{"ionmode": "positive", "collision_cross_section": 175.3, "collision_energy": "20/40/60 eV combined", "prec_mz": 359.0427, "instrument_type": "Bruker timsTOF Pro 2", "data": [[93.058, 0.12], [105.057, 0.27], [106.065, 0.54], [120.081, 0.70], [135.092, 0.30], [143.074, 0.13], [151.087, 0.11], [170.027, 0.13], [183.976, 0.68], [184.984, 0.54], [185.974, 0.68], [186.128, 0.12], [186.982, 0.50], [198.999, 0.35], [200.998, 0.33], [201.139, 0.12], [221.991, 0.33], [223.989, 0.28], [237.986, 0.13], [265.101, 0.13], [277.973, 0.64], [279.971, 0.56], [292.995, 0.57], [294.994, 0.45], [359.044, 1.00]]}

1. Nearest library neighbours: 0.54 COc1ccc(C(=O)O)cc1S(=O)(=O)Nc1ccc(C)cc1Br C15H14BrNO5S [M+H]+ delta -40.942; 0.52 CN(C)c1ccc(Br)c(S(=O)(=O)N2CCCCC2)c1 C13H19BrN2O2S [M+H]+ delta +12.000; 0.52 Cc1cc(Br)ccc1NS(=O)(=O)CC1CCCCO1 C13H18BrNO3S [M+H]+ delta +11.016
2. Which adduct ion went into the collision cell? [M+H]+
3. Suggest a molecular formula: C14H19BrN2O2S
4. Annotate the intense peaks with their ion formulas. 292.995 C9H14BrN2O2S+, 277.973 C8H11BrN2O2S+, 184.984 C7H8BrN+, 183.976 C7H7BrN+, 120.081 C8H10N+
5. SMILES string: C#CC(C)(C)N(C)S(=O)(=O)c1cc(N(C)C)ccc1Br
6. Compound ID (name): 2-bromo-5-(dimethylamino)-N-methyl-N-(2-methylbut-3-yn-2-yl)benzene-1-sulfonamide
